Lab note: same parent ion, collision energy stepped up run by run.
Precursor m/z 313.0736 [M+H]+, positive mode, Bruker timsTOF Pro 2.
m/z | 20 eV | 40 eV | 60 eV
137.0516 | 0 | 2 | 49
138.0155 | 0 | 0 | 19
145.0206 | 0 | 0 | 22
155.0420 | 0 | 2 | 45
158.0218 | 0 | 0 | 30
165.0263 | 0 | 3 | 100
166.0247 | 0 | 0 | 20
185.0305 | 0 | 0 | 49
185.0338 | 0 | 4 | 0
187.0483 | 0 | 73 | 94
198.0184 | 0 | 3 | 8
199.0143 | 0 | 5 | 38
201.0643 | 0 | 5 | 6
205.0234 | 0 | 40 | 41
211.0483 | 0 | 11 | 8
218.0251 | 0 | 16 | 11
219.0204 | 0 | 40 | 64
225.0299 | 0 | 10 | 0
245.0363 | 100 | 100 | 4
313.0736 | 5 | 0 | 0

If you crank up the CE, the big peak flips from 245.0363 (C10H8F3N2S+) to 165.0263 (C8H3F2N2+).
formula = C13H11F3N4S
smiles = Cc1cc(C(F)(F)F)c(C#N)c(SCCn2cccn2)n1
